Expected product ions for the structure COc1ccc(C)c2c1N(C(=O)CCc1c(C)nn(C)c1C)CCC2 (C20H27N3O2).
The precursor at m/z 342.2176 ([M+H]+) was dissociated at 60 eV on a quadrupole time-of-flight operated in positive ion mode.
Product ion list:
strong (>30%): 123.0922 [C7H11N2+]
medium (5-30%): 162.0920 [C10H12NO+] 150.0924 [C9H12NO+] 163.0994 [C10H13NO+]
weak (<5%): 111.0922 [C6H11N2+] 148.0767 [C9H10NO+] 135.0685 [C8H9NO+] 82.0656 [C5H8N+]
CCS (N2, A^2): 184.9
